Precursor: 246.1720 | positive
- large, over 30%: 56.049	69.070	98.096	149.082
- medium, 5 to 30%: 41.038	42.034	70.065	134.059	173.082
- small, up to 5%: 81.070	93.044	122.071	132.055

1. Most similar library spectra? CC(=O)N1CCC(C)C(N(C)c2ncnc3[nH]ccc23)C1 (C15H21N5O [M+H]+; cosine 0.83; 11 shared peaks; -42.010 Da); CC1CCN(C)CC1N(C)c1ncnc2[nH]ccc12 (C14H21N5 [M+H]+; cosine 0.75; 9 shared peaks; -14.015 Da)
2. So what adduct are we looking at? [M+H]+
3. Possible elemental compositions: C10H20FN5O (-1.9 ppm), C13H19N5 (+2.8 ppm), C12H24ClN3 (-4.7 ppm)
4. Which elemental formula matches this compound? C13H19N5
5. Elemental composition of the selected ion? C13H20N5+
6. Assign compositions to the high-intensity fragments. 173.082 C9H9N4+; 149.082 C7H9N4+; 98.096 C6H12N+; 70.065 C4H8N+; 69.070 C5H9+; 56.049 C3H6N+; 42.034 C2H4N+; 41.038 C3H5+
7. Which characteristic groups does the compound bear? secondary amine; piperidine; pyrimidine
8. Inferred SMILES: C1CC(C)C(N(C)c2ncnc3[nH]ccc23)CN1
9. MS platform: Orbitrap ID-X
10. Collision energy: NCE 60%
